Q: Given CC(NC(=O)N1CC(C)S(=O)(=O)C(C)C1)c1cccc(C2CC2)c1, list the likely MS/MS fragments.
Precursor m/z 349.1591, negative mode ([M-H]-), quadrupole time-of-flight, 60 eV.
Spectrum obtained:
63.963	100
64.007	3
93.002	7
101.024	5
105.001	4
117.070	50
162.057	4
186.093	4
Collision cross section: 187.5
